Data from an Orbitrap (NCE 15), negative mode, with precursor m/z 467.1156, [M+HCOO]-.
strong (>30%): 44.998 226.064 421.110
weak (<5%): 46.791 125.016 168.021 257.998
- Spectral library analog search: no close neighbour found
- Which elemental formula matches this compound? C19H23ClN4O3S
- Give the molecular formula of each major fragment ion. 421.110 C19H22ClN4O3S-
- Which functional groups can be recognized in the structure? amide, sulfonamide, benzene ring, pyridine, piperazine, aryl chloride
- Deduced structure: O=C(Cc1ccccc1Cl)NCCS(=O)(=O)N1CCN(c2ccccn2)CC1
